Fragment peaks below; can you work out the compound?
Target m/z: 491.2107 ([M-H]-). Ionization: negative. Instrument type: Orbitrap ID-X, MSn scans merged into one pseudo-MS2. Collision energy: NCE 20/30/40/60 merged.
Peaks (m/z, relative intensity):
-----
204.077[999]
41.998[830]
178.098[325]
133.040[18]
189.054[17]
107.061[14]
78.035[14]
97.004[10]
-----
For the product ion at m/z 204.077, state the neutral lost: C17H18FNO2. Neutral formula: C27H29FN4O4. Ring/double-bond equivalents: 15. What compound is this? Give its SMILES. COc1cc2c(cc1OC)C(c1ccc(F)cc1)N(C(=O)NC(C)C(=O)NCc1ccccn1)CC2.
